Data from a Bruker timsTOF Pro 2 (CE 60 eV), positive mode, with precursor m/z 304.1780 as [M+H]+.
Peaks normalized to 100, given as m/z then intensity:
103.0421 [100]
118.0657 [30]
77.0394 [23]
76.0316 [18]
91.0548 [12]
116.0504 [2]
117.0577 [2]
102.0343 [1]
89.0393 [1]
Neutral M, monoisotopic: 303.1695
Assign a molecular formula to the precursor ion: C15H22N5O2+
State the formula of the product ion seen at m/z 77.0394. C6H5+
Substructure-indicative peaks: 91.0548 = benzyl/tropylium; 77.0394 = phenyl
Identify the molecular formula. C15H21N5O2
In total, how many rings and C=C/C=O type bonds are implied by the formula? 8
Putative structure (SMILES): C1CCC(COC)(C(N)=O)N1Cc1ccc2c(c1)nnn2C
What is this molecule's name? 2-(methoxymethyl)-1-[(1-methyl-1H-1,2,3-benzotriazol-5-yl)methyl]pyrrolidine-2-carboxamide
